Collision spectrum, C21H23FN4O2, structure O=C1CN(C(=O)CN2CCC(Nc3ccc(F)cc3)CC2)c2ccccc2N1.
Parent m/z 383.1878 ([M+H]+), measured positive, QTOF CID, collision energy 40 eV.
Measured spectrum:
96.0818 / 44% = C6H10N+
124.0766 / 6%
133.0768 / 29%
159.0560 / 3%
161.0716 / 100%
164.0881 / 23% = C10H11FN+
190.0982 / 5%
272.1400 / 7% = C15H18N3O2+
